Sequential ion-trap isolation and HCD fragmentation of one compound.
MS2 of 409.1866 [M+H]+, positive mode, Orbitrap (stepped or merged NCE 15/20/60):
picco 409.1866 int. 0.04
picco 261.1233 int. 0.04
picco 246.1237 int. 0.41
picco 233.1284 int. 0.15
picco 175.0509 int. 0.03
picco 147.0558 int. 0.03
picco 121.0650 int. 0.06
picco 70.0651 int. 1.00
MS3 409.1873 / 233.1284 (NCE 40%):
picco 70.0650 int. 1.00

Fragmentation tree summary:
C22H25N4O4+, minus C9H8N2O2 gives C13H17N2O2+
1. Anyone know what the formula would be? C22H24N4O4
2. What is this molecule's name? 2-[3-(4-METHOXYPHENYL)-1,2,4-OXADIAZOL-5-YL]-N-[(3-METHOXYPHENYL)METHYL]PYRROLIDINE-1-CARBOXAMIDE
3. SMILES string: COc1ccc(-c2noc(C3CCCN3C(=O)NCc3cccc(OC)c3)n2)cc1
